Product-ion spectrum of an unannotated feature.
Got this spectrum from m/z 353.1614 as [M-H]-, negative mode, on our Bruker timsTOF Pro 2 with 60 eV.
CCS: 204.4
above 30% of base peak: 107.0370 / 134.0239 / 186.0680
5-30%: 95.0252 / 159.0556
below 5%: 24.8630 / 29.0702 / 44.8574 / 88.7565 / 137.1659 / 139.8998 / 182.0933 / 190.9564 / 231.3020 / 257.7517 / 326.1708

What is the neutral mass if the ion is [M-H]-? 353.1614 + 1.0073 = 354.1687 Da.
Elemental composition C19H22N4O3 (-1.5 ppm, RDBE 11), picked from 55 formulas within 10 ppm.
Key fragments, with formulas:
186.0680 C10H8N3O-, loss of C9H13NO2
159.0556 C9H7N2O-, loss of C10H14N2O2
134.0239 C7H4NO2-, loss of C12H17N3O
95.0252 C4H3N2O-, loss of C15H18N2O2
Fragment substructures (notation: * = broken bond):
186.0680 *Nc1ccc(Oc2cnccn2)cc1
134.0239 *Oc1ccc(NC(*)=O)cc1
95.0252 *Oc1cnccn1
Hit: 2-cyclopentyl-2-acetamido-N-[4-(pyrazin-2-yloxy)phenyl]acetamide, C19H22N4O3, CC(=O)NC(C(=O)Nc1ccc(Oc2cnccn2)cc1)C1CCCC1
Remember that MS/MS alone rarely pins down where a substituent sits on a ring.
